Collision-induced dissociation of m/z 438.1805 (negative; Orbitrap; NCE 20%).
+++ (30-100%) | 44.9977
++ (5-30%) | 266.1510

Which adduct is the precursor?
[M+HCOO]-
Formula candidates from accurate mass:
C15H25F2N5O5 (-0.2 ppm), C20H28ClN3O3 (+1.0 ppm), C17H32Cl2F3NO (+2.5 ppm), C14H28F4N3O3P (+4.7 ppm); 41 CHNOPSFCl formulas within 5 ppm
What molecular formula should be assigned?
C20H28ClN3O3
Exam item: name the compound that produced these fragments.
N-[(1-acetylpiperidin-4-yl)methyl]-3-[(3-chlorophenyl)methyl]-3-hydroxypyrrolidine-1-carboxamide
Propose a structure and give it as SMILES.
CC(=O)N1CCC(CNC(=O)N2CCC(O)(Cc3cccc(Cl)c3)C2)CC1
